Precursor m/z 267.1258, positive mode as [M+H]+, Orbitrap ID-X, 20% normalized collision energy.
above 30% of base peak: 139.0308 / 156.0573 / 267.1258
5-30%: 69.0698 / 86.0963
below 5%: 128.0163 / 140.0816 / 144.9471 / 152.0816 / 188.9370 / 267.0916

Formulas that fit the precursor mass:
C14H19ClN2O (-0.3 ppm), C13H19N2O2P (+0.4 ppm), C12H23FOS2 (+4.1 ppm), C11H20ClFN2O2 (-4.5 ppm); 8 CHNOPSFCl formulas within 5 ppm
Which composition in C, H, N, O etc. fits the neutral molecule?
C14H19ClN2O
Main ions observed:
156.0573 C8H11ClN+, 139.0308 C8H8Cl+, 86.0963 C5H12N+, 69.0698 C5H9+
Identify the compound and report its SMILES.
C(Cc1cccc(Cl)c1)NC(=O)NCC1CCC1
